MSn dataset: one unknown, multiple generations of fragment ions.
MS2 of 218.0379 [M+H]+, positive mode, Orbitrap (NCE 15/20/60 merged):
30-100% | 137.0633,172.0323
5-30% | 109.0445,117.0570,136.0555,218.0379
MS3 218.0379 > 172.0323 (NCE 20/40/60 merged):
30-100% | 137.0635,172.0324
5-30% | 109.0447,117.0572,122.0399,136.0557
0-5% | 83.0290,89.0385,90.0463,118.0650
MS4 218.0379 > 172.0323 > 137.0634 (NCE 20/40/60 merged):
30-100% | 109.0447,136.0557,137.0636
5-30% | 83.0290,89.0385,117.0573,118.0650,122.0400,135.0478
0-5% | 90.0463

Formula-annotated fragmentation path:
C9H10ClFNO2+ -(CH2O2)-> C8H8ClFN+ -(Cl)-> C8H8FN+
{"formula": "C9H9ClFNO2", "smiles": "NC(Cc1c(F)cccc1Cl)C(=O)O", "name": "2-CHLORO-6-FLUORO-DL-PHENYLALANINE"}
